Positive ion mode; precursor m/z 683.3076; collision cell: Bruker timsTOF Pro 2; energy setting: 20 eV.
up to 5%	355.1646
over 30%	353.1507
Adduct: [2M+Na]+
Formula: C18H22N2O4
Precursor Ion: C36H44N4NaO8+
